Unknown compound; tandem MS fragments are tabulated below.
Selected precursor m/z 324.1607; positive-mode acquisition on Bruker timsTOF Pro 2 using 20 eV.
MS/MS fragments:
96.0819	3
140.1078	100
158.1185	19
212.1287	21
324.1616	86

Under [M+H]+, neutral M equals 324.1607 - 1.0073 = 323.1534 Da.
Accurate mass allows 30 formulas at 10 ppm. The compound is C17H22FNO4 (+0.4 ppm, 7 rings plus double bonds).
Fragment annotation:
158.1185 C8H16NO2+, loss of C9H7FO2
140.1078 C8H14NO+, loss of C9H9FO3
96.0819 C6H10N+, loss of C11H13FO4
Substructures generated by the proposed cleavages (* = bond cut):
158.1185 *N1CCCC(CCC(=O)O)C1
96.0819 *CC1CCCN(*)C1
Annotation: N1(C(=O)CCOc2ccc(F)cc2)CCCC(CCC(=O)O)C1, C17H22FNO4
